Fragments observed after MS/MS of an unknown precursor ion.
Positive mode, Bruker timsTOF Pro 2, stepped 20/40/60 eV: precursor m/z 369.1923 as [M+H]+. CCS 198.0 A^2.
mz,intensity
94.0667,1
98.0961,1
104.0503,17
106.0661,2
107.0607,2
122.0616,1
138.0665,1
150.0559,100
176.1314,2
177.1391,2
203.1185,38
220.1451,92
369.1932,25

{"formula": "C20H24N4O3", "smiles": "O=C(NC(Cc1ccncc1)C(=O)O)c1ccc(N2CCCCCC2)nc1"}
